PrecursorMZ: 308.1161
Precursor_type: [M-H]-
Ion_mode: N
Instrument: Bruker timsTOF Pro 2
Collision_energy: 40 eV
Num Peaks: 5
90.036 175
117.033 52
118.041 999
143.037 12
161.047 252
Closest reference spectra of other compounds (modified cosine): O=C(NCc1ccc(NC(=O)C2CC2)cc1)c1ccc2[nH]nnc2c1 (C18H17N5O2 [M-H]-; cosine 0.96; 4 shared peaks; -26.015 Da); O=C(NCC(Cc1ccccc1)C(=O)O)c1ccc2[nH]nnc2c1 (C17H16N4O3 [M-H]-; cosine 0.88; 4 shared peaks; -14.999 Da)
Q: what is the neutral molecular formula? C16H15N5O2
Any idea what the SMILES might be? CC(=O)Nc1ccc(CNC(=O)c2ccc3[nH]nnc3c2)cc1
